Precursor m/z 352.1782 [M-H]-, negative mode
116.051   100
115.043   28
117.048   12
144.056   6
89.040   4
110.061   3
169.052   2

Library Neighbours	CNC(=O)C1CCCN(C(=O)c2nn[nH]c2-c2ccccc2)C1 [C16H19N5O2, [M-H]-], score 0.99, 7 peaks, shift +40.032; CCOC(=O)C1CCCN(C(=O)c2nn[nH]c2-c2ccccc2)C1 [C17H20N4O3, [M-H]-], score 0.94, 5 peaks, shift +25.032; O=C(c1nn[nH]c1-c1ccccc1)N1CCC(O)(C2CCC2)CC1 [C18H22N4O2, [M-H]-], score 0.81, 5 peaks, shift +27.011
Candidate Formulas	C19H23N5O2 (+0.9 ppm), C15H28FNO7 (+1.4 ppm), C13H29Cl2N7 (-1.9 ppm); 33 CHNOPSFCl formulas within 10 ppm
Formula	C19H23N5O2
Rdbe	11
Groups	amide, benzene ring, piperidine
Smiles	O=C(NCC1CC1)C1CCCN(C(=O)c2nn[nH]c2-c2ccccc2)C1
Name	N-(cyclopropylmethyl)-1-(5-phenyl-1H-1,2,3-triazole-4-carbonyl)piperidine-3-carboxamide
Instrument	Bruker timsTOF Pro 2
Collision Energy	60 eV
Ccs	188.3
